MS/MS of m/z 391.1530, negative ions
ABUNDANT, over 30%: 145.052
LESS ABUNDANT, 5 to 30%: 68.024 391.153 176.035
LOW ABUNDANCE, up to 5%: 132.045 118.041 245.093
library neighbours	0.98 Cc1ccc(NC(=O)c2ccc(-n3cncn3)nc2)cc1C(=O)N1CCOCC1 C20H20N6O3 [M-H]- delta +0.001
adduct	[M-H]-
neutral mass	392.1597
formula	C20H20N6O3
fragments	145.052 C7H5N4-; 132.045 C8H6NO-; 68.024 C2H2N3-
smiles	Cc1ccc(NC(=O)c2ccnc(-n3cncn3)c2)cc1C(=O)N1CCOCC1
instrument	Bruker timsTOF Pro 2
collision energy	40 eV
ccs	210.0
